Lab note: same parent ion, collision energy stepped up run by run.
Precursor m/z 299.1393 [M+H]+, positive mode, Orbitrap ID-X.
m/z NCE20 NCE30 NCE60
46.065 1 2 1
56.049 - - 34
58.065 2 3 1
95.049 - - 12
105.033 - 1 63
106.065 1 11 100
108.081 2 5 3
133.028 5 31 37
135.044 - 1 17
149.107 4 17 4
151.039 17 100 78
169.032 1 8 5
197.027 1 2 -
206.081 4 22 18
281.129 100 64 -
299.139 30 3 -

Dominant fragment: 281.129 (C17H17N2O2+) at low energy, 106.065 (C7H8N+) at high energy.
Fragments	281.129 C17H17N2O2+; 206.081 C11H12NO3+; 151.039 C8H7O3+; 149.107 C9H13N2+; 135.044 C8H7O2+; 133.028 C8H5O2+; 106.065 C7H8N+; 105.033 C7H5O+
Formula	C17H18N2O3
Smiles	O=C(O)c1cccc2c1OCCN(CCc1cccnc1)C2
